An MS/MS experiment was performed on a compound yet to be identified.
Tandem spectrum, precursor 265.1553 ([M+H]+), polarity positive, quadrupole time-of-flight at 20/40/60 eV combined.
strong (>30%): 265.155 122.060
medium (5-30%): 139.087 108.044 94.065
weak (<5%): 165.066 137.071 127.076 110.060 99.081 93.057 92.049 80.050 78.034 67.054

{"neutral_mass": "264.1474", "fragments": "139.087 C7H11N2O+; 122.060 C7H8NO+; 108.044 C6H6NO+", "formula": "C14H20N2O3", "rdbe": "6", "groups": "amide, methoxy, pyridine", "smiles": "COc1ccc(CNC(=O)C2CCCOC2C)cn1"}
